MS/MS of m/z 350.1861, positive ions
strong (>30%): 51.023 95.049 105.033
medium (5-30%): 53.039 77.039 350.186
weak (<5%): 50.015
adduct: [M+H]+
formula: C21H23N3O2
fragments: 105.033 C7H5O+, 77.039 C6H5+, 53.039 C4H5+
rdbe: 12
class: Indoles and derivatives / N-alkylindoles
groups: benzene ring; indole
smiles: c1ccccc1C(=O)N=Nc1c(O)n(CCCCCC)c2ccccc12
instrument: Orbitrap ID-X, MSn scans merged into one pseudo-MS2
collision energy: merged NCE 20/30/40/60
